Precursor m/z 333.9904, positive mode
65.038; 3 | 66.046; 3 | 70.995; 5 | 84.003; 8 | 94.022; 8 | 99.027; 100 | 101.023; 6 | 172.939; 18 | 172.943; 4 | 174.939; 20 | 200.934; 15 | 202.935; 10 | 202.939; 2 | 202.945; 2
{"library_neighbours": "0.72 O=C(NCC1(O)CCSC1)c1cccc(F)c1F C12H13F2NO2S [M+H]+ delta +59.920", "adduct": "[M+H]+", "formula": "C12H13BrFNO2S", "rdbe": "6", "name": "5-bromo-2-fluoro-N-[(3-hydroxythiolan-3-yl)methyl]benzamide", "smiles": "O=C(NCC1(O)CCSC1)c1cc(Br)ccc1F", "instrument": "Bruker timsTOF Pro 2", "collision_energy": "60 eV", "ccs": "163.3"}
